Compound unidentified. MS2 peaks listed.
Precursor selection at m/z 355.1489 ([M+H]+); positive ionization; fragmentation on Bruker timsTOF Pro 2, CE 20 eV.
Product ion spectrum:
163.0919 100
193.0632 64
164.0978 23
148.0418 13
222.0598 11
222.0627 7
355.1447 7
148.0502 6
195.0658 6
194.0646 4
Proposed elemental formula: C17H23FN2O3S
Please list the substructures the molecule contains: amide, tertiary amine, benzene ring, aryl fluoride
Structure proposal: C1CS(=O)(=O)CCN1CC(=O)NC1(c2ccc(F)cc2)CCCC1
What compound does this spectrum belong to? 2-(1,1-dioxo-1lambda6-thiomorpholin-4-yl)-N-[1-(4-fluorophenyl)cyclopentyl]acetamide
